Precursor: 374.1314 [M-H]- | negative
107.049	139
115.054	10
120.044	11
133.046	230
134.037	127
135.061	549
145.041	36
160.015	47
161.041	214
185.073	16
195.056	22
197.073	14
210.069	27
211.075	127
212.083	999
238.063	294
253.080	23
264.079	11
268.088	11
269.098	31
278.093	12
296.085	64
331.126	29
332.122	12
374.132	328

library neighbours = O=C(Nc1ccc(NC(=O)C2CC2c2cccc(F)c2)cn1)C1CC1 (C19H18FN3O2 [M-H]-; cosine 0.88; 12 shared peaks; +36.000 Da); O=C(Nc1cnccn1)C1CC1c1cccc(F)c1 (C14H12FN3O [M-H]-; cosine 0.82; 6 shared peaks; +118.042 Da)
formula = C22H18FN3O2
smiles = O=C(Nc1ccc(NC(=O)C2CC2c2ccc(F)cc2)cn1)c1ccccc1
instrument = Bruker timsTOF Pro 2
collision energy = 40 eV
ccs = 203.9
